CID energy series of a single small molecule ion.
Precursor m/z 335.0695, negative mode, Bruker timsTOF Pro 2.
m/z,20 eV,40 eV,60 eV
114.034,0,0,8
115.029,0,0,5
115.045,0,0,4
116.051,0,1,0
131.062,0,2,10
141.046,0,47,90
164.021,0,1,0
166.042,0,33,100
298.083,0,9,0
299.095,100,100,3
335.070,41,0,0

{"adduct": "[M-H]-", "formula": "C18H13ClN4O", "smiles": "Cc1cccc2c(=O)[nH]c(C(Cl)=Cc3cnn4ccccc34)nc12"}
